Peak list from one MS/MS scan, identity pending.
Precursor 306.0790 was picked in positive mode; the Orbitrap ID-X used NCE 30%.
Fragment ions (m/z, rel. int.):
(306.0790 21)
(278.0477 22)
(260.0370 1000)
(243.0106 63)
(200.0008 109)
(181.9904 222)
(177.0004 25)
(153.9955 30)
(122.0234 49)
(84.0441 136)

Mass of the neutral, [M+H]+ basis: 306.0790 - 1.0073 = 305.0717 Da
The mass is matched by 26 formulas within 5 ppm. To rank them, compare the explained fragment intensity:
C15H15NO4S -1.5 ppm, 100%
C13H17F2NOS2 -0.8 ppm, 94%
C9H16N5O3PS +1.9 ppm, 92%
A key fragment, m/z 122.0234, matches C6H4NO2+ derived from C15H15NO4S and has no counterpart in C13H17F2NOS2.
We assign C15H15NO4S, which fits the MS/MS peaks best (-1.5 ppm; RDBE = 9).
Working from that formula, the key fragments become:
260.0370 C13H10NO3S+, loss of ethanol (C2H6O)
243.0106 C13H7O3S+, loss of C2H9NO
200.0008 C7H6NO4S+, loss of C8H10
181.9904 C7H4NO3S+, loss of C8H12O
122.0234 C6H4NO2+, loss of C9H12O2S
Assigned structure CCOC(=O)c1c(C)[nH]c(=O)c(Sc2ccccc2)c1O; molecular formula C15H15NO4S.
